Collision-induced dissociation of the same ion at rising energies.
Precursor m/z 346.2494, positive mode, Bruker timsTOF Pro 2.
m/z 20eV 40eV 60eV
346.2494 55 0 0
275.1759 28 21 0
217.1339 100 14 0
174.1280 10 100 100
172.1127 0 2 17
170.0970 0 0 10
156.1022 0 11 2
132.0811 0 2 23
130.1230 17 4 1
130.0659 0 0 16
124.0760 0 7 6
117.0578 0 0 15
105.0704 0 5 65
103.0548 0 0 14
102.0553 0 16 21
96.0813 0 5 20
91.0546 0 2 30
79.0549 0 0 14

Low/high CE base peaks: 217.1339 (C13H17N2O+) / 174.1280 (C12H16N+).
{"adduct": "[M+H]+", "fragments": "275.1759 C16H23N2O2+; 217.1339 C13H17N2O+; 174.1280 C12H16N+; 172.1127 C12H14N+; 156.1022 C8H14NO2+; 132.0811 C9H10N+; 130.1230 C7H16NO+; 130.0659 C9H8N+", "formula": "C20H31N3O2", "smiles": "COCC1CCCN(C(=O)NC(CN2CCCC2)c2ccccc2)C1"}
